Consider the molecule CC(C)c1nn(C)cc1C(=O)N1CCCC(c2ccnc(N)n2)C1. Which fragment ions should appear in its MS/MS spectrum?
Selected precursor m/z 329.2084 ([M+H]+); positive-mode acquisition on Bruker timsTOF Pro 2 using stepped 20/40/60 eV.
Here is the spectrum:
	(83.062 2)
	(92.051 2)
	(95.062 3)
	(106.066 2)
	(123.056 12)
	(123.093 6)
	(133.077 7)
	(151.088 100)
	(205.109 4)
	(329.209 29)
Ion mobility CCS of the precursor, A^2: 178.0
